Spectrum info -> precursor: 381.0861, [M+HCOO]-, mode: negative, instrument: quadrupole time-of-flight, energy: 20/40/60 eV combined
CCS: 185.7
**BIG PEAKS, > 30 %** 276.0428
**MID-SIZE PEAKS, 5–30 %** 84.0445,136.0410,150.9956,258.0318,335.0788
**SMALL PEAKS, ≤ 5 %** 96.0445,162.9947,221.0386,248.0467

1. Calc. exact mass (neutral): 336.0877
2. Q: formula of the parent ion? C17H18ClN2O6-
3. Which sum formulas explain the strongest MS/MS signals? 335.0788 C16H16ClN2O4-, 276.0428 C14H11ClNO3-, 258.0318 C14H9ClNO2-, 150.9956 C8H4ClO-, 84.0445 C4H6NO-
4. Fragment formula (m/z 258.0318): C14H9ClNO2-
5. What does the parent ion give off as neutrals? CH2O2 (formic acid from the adduct) to 335.0788
6. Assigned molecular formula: C16H17ClN2O4
7. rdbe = 9
8. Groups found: amide; alcohol; benzene ring; piperidine; furan; aryl chloride
9. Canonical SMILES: NC(=O)CC1(O)CCCN(C(=O)c2cc3cc(Cl)ccc3o2)C1
